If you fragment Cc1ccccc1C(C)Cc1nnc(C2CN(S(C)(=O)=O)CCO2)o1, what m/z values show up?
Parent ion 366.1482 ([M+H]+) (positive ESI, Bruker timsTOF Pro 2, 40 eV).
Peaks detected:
119.0864 / 999 = C9H11+; 84.0447 / 223 = C4H6NO+; 150.0230 / 177 = C4H8NO3S+; 72.0447 / 112 = C3H6NO+; 158.0974 / 96; 91.0548 / 93 = C7H7+; 117.0708 / 64 = C9H9+; 164.0380 / 56 = C5H10NO3S+; 114.0556 / 53; 203.1186 / 47 = C12H15N2O+; 256.1445 / 38 = C15H18N3O+; 366.1478 / 38 = C17H24N3O4S+
